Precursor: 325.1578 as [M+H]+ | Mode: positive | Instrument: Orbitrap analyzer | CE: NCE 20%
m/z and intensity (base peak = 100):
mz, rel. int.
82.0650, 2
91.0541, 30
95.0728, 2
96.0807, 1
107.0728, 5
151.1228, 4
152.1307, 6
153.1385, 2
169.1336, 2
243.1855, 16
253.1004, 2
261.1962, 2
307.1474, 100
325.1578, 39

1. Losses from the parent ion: H2O (water) to 307.1474
2. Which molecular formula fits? C16H24N2O3S
3. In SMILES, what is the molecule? O=S(=O)(Cc1ccccc1)N1CCN(CC(O)C2CC2)CC1
